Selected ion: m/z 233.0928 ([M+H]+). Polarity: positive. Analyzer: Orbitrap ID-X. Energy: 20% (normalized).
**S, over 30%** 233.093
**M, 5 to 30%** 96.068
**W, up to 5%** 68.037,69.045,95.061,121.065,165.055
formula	C12H12N2O3
groups	carboxylic acid, benzene ring, imidazole
smiles	O=C(O)c1ccc(OCCn2ccnc2)cc1
name	Dazoxiben
